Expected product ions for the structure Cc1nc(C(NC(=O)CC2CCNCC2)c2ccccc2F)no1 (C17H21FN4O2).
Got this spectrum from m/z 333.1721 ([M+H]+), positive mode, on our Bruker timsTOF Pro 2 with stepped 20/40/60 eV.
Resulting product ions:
80.0499   4% = C5H6N+
82.0656   65% = C5H8N+
83.0495   8% = C5H7O+
120.0376   8%
122.0405   4% = C7H5FN+
124.0563   3% = C7H7FN+
126.0919   100% = C7H12NO+
149.0520   13% = C8H6FN2+
150.0367   13% = C8H5FNO+
191.0625   20% = C10H8FN2O+
208.0887   3% = C10H11FN3O+
333.1734   71% = C17H22FN4O2+
